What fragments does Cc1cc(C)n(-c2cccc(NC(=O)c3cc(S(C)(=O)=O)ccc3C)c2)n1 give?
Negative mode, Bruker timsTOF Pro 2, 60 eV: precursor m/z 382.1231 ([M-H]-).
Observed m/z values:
63.9635 [16], 78.9867 [100], 106.0432 [9], 137.0060 [3], 154.0079 [6], 184.0880 [2], 210.0670 [5], 302.1304 [11]
